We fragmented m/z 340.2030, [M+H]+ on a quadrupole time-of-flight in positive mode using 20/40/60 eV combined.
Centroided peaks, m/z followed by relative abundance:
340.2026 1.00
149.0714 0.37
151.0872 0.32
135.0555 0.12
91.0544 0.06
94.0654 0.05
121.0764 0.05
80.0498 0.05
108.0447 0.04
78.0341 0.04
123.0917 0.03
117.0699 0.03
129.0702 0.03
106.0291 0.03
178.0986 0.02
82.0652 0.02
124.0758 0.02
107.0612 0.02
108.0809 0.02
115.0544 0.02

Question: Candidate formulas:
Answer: C18H30NO3P (-1.8 ppm), C20H25N3O2 (+3.1 ppm), C13H22FN9O (+7.6 ppm); 27 CHNOPSFCl formulas within 10 ppm
Question: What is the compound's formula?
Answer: C20H25N3O2
Question: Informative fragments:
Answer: 91.0544 = benzyl/tropylium
Question: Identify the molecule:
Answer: [(3R,4R)-1-[6-(dimethylamino)pyridine-3-carbonyl]-4-phenylpiperidin-3-yl]methanol
Question: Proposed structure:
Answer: CN(C)c1ccc(C(=O)N2CCC(c3ccccc3)C(CO)C2)cn1
